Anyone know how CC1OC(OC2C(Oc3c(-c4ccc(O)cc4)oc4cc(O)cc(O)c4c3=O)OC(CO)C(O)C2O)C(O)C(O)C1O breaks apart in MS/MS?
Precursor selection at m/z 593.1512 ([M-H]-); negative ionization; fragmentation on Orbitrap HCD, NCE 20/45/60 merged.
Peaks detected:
227.034:26 255.029:59 256.037:3 284.031:100 285.039:8 593.149:53
